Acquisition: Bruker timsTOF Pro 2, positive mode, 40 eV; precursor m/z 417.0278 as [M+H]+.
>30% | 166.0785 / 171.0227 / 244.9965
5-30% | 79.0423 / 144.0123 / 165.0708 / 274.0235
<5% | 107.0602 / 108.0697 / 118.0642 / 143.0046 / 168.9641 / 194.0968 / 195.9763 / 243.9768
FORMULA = C19H17BrN2O2S
SMILES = CN(C(c1ccccc1)c1ccccc1Br)S(=O)(=O)c1cccnc1
